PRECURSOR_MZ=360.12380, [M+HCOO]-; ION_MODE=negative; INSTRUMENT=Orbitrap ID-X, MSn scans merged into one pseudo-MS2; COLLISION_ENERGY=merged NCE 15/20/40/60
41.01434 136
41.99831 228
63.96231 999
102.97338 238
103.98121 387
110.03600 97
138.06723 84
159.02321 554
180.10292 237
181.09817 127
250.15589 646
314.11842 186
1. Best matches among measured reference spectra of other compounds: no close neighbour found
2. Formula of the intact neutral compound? C13H21N3O4S
3. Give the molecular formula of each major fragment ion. 159.02321 C5H7N2O2S-; 103.98121 C2H2NO2S-; 63.96231 O2S-
4. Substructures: alcohol, sulfonamide
5. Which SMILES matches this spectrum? CC1CCC(O)(c2nc(CS(=O)(=O)NC3CC3)no2)CC1
